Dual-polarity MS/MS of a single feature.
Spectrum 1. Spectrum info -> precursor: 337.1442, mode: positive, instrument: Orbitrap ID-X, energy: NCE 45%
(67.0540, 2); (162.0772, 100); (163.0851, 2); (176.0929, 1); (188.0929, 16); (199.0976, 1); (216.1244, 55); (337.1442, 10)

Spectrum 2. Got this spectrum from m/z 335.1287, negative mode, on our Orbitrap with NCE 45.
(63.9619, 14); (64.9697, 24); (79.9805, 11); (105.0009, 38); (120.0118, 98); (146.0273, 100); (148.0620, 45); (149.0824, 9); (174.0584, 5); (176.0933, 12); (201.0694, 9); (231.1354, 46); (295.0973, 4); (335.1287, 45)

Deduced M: 336.1369 from 337.1442 as [M+H]+, 336.1360 from 335.1287 as [M-H]-.
Provide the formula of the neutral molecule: C14H20N6O2S
Peak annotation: from the [M-H]- precursor, 231.1354 C11H15N6-, 148.0620 C6H6N5-, 146.0273 C5H8NO2S-, 120.0118 C3H6NO2S-, 105.0009 C3H5O2S-
Give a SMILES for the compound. Cn1ncc2c(N3CCC(NS(=O)(=O)C4CC4)CC3)ncnc21
